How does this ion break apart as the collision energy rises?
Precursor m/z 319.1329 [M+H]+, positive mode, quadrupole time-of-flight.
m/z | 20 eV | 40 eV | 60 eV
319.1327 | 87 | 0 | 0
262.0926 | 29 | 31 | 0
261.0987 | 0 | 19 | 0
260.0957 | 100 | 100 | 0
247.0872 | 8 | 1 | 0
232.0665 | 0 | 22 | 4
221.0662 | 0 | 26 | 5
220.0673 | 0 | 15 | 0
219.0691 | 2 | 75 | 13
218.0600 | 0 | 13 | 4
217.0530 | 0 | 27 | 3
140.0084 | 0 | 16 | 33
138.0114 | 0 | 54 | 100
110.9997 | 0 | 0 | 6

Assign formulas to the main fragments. 260.0957 C14H15ClN3+; 219.0691 C12H12ClN2+; 217.0530 C12H10ClN2+
Which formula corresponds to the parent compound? C16H19ClN4O
Annotation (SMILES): n1c(CN(C)CC(=O)NC)cc(C)nc1-c1ccc(Cl)cc1
